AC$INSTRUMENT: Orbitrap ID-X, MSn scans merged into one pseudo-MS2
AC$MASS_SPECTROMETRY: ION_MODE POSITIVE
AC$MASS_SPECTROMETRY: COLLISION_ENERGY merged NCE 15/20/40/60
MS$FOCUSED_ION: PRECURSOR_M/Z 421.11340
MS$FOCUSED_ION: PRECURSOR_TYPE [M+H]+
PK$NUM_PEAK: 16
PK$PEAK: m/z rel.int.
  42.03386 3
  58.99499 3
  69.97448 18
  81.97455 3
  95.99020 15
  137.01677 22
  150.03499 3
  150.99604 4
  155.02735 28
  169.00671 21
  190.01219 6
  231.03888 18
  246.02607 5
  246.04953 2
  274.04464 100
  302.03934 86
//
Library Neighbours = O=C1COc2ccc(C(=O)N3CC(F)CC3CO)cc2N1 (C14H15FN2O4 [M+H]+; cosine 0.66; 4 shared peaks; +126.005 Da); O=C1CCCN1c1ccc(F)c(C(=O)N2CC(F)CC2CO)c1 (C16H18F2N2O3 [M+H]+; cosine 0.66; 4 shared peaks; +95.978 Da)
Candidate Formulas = C15H17FN10S2 (-0.4 ppm), C15H23F3O8S (-1.1 ppm), C22H17FN4O2S (+1.2 ppm), C11H20ClF3N8O2S (-2.2 ppm); 128 CHNOPSFCl formulas within 5 ppm
Formula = C22H17FN4O2S
Smiles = Cc1nc2c(=O)n(CC(=O)N3CCc4ccccc43)nc(-c3ccc(F)cc3)c2s1
